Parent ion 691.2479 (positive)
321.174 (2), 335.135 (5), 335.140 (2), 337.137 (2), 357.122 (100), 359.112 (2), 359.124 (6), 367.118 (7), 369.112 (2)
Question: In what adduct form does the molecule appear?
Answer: [2M+Na]+
Question: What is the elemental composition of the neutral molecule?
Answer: C15H19ClN6O
Question: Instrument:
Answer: Bruker timsTOF Pro 2
Question: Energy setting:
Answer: 20 eV
Question: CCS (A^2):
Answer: 242.9
